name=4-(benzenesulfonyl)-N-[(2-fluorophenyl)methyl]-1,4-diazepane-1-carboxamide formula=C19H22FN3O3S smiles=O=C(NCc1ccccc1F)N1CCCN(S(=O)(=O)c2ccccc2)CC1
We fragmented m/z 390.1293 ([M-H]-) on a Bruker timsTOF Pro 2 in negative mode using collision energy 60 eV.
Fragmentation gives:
{95.0301;14(C6H4F-) 118.0668;9 141.0007;100(C6H5O2S-) 156.0106;25 156.0131;43 170.0267;6 239.0849;13(C11H15N2O2S-) 239.0879;15}
Ion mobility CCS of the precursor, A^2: 187.8
